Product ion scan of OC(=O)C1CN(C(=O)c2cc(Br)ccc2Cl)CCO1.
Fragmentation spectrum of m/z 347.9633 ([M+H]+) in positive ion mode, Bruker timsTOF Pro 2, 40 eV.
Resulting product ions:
over 30% at m/z 216.9073, 218.9042.
5 to 30% at m/z 188.9114.
CCS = 162.4
